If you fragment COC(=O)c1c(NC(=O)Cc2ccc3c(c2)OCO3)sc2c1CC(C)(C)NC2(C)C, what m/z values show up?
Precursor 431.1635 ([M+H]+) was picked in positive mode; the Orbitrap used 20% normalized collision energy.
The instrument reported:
30-100%: 58.065 [C3H8N+],374.105 [C19H20NO5S+]
5-30%: 212.073 [C10H14NO2S+]
